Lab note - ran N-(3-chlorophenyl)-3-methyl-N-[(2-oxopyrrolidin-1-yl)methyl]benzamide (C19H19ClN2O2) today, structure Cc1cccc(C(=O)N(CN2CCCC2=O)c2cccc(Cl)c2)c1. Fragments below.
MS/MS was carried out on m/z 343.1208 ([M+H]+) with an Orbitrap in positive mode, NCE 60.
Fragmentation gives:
119.0490 29 C8H7O+
109.0646 5
98.0598 100 C5H8NO+
91.0540 4 C7H7+
70.0649 79 C4H8N+
69.0332 26 C4H5O+
68.0492 5 C4H6N+
